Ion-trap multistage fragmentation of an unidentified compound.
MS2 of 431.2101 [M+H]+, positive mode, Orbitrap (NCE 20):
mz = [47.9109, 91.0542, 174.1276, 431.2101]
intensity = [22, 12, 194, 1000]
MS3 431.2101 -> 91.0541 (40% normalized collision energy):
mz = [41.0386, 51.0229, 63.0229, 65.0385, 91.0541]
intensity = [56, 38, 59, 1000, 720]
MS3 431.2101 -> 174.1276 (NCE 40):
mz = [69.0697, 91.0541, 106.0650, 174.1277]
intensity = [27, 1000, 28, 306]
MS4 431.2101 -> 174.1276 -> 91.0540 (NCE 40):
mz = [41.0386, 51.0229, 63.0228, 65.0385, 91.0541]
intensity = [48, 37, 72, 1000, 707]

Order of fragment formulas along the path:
C22H31N4O3S+ -(C15H24N4O3S)-> C7H7+
C22H31N4O3S+ -(C10H15N3O3S)-> C12H16N+ -(C5H9N)-> C7H7+
Question: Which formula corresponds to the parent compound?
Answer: C22H30N4O3S
Question: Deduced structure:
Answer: O=S(=O)(NC1CCN(Cc2ccccc2)CC1)c1cc2n(c1)CCCN(CC)C2=O
Question: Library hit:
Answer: N-(1-BENZYLPIPERIDIN-4-YL)-2-ETHYL-1-OXO-1H,2H,3H,4H,5H-PYRROLO[1,2-A][1,4]DIAZEPINE-8-SULFONAMIDE
